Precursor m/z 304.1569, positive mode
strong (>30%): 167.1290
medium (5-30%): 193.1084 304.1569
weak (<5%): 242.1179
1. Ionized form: [M+H]+
2. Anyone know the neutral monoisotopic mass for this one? 303.1495
3. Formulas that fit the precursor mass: C15H18FN5O (+0.3 ppm), C15H26FNS2 (+1.8 ppm), C14H25NO4S (-2.7 ppm), C18H17N5 (+4.1 ppm); 10 CHNOPSFCl formulas within 5 ppm
4. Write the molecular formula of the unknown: C15H18FN5O
5. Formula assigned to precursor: C15H19FN5O+
6. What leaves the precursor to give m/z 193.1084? C6H6FN
7. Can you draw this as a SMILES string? Cc1cc(N(C)C)nc(CNC(=O)Nc2ccccc2F)n1
8. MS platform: Orbitrap ID-X
9. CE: NCE 20%
